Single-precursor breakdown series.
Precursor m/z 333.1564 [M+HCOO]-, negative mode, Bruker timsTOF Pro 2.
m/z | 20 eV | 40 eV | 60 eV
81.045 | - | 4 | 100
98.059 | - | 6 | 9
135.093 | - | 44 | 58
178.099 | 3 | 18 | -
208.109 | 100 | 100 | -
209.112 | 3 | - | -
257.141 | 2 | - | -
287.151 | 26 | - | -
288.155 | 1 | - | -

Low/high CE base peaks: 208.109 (C10H14N3O2-) / 81.045 (C4H5N2-).
1. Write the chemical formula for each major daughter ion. 287.151 C15H19N4O2-, 208.109 C10H14N3O2-, 178.099 C9H12N3O-, 135.093 C8H11N2-, 81.045 C4H5N2-
2. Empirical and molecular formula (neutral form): C15H20N4O2
3. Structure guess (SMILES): Cn1nccc1C1OCCCC1C(=O)NCc1ccc[nH]1
